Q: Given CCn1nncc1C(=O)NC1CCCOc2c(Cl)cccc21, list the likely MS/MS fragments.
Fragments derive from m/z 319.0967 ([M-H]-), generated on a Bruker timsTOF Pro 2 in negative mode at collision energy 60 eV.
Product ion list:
68.0506:18 126.9960:100 154.9908:6
Ion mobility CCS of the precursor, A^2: 174.8
